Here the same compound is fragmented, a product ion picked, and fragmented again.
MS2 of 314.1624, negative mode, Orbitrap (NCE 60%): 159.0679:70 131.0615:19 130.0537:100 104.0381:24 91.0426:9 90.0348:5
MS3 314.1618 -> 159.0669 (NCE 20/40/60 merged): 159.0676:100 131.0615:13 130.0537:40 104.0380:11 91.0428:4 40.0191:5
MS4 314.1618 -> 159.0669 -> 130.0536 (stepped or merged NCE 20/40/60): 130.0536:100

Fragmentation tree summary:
C16H20N5O2- -(C8H13NO2)-> C8H7N4- -(HN2)-> C8H6N2-
Selected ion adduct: [M-H]-
Elemental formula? C16H21N5O2
Proposed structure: COCCC1(CNC(=O)Nc2cccc(-n3ccnn3)c2)CC1
